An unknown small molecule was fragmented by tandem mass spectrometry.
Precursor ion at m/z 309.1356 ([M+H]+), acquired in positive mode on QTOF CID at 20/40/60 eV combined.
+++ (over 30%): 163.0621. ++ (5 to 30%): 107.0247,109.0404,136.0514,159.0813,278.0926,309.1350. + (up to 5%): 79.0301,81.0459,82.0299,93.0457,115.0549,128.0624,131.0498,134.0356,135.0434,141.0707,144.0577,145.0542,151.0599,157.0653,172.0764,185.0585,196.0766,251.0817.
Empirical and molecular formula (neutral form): C17H16N4O2. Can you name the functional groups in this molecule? phenol; aniline nitrogen; benzene ring; pyrimidine. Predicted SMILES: Cc1noc2ncnc(N3CC=C(c4ccc(O)cc4)CC3)c12.
